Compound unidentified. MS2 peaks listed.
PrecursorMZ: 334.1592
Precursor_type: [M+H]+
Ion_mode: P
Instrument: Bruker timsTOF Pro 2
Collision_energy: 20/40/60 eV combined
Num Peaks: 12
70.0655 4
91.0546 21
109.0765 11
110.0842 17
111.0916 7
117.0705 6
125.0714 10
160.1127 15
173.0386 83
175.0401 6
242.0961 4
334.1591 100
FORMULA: C17H23N3O2S
SMILES: Cc1nn(C)c(C)c1S(=O)(=O)N1CCCC1Cc1ccccc1
